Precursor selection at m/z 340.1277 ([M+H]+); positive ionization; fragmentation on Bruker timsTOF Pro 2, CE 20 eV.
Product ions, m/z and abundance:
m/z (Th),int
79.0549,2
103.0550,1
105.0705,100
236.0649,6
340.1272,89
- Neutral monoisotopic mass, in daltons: 339.1195
- Write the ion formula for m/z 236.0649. C8H9F3N3O2+
- Which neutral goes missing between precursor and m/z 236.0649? C8H8
- Which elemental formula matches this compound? C16H16F3N3O2
- Sum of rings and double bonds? 9
- Annotated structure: C(CN(C)C(=O)c1ccc(OCC(F)(F)F)nn1)c1ccccc1
